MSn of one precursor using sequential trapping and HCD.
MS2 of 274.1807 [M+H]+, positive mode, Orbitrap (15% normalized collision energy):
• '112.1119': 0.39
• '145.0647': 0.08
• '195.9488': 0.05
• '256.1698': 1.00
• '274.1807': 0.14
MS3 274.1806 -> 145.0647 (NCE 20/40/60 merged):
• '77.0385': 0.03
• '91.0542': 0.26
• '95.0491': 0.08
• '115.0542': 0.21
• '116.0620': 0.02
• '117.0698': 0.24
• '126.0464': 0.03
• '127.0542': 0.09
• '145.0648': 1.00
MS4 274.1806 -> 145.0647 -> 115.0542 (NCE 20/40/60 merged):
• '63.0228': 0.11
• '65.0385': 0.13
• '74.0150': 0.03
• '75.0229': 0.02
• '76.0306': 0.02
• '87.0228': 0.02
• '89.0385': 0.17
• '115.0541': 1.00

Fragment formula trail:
C17H24NO2+ -(C7H15NO)-> C10H9O+ -(CH2O)-> C9H7+
FORMULA	C17H23NO2
SMILES	CC(C)(O)C1CCCN1C(=O)C1CC1c1ccccc1
